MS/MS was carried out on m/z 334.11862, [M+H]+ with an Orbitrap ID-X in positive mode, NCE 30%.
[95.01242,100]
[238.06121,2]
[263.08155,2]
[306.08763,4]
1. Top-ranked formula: C19H15N3O3
2. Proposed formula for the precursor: C19H16N3O3+
3. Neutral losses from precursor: C2H4 (ethylene) to 306.08763
4. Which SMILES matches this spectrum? CCOc1nc(-c2ccccc2)ccc1-c1noc(-c2ccco2)n1
